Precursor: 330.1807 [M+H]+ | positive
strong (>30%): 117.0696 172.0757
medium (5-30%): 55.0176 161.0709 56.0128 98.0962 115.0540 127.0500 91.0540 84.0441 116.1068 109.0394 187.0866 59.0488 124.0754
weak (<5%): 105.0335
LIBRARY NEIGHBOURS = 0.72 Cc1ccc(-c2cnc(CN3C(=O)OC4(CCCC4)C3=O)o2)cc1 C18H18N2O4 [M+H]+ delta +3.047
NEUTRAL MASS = 329.1739
FORMULA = C18H23N3O3
FRAGMENTS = 172.0757 C11H10NO+, 127.0500 C5H7N2O2+, 98.0962 C6H12N+, 56.0128 C2H2NO+, 55.0176 C3H3O+
SMILES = CC1CN(C(=O)NC(C)c2ncc(-c3ccccc3)o2)CC(C)O1
INSTRUMENT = Orbitrap ID-X
COLLISION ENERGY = NCE 60
